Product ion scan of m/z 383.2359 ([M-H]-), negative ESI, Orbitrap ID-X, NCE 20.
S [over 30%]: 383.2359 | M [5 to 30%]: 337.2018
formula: C20H36N2O3S
